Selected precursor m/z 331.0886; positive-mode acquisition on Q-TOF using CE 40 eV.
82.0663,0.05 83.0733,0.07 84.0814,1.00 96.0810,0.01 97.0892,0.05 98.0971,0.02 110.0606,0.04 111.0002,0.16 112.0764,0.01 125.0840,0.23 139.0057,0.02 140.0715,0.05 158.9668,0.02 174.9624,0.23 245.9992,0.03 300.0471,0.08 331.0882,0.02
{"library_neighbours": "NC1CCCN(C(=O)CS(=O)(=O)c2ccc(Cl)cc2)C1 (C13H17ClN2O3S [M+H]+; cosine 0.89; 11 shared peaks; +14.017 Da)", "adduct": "[M+H]+", "neutral_mass": "330.0805", "formula": "C14H19ClN2O3S", "fragments": "300.0471 C13H15ClNO3S+; 174.9624 C6H4ClO2S+; 125.0840 C7H11NO+; 111.0002 C6H4Cl+; 97.0892 C6H11N+; 84.0814 C5H10N+; 83.0733 C5H9N+; 82.0663 C5H8N+", "groups": "amide; sulfone; secondary amine; benzene ring; piperidine; aryl chloride", "name": "2-(4-chlorobenzenesulfonyl)-1-[3-(methylamino)piperidin-1-yl]ethan-1-one", "smiles": "CNC1CCCN(C(=O)CS(=O)(=O)c2ccc(Cl)cc2)C1"}
